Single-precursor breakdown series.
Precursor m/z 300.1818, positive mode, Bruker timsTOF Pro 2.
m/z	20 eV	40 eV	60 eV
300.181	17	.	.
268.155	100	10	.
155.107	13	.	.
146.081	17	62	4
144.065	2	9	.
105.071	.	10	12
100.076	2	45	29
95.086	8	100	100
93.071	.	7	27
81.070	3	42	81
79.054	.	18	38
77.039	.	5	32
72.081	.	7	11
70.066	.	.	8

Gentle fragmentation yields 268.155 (C14H22NO4+) as the main ion, while stronger fragmentation makes 95.086 (C7H11+) the main ion.
Question: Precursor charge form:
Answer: [M+H]+
Question: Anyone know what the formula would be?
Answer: C15H25NO5
Question: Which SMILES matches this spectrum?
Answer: COC1CCCC(CC(=O)N2CC(C)OC(C(=O)O)C2)C1
Question: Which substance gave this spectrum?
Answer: rac-(2R,6R)-4-[2-(3-methoxycyclohexyl)acetyl]-6-methylmorpholine-2-carboxylic acid
